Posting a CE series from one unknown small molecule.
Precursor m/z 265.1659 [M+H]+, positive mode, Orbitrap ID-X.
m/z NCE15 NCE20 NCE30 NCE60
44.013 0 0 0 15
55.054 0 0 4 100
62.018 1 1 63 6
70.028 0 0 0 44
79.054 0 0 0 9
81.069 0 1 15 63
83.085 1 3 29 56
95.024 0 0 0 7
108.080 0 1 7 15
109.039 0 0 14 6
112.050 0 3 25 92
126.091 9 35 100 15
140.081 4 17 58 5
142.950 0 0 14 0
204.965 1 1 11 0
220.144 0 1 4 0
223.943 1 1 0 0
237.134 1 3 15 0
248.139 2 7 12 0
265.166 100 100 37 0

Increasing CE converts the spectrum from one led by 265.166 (C13H21N4O2+) to one led by 55.054 (C4H7+).
1. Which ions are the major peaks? 248.139 C13H18N3O2+, 237.134 C11H17N4O2+, 140.081 C6H10N3O+, 126.091 C7H12NO+, 112.050 C4H6N3O+, 109.039 C5H5N2O+, 108.080 C7H10N+, 83.085 C6H11+
2. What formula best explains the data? C13H20N4O2
3. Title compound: 4-[(4-ethoxypyrimidin-2-yl)amino]cyclohexane-1-carboxamide
4. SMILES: C1(Nc2nccc(OCC)n2)CCC(C(N)=O)CC1
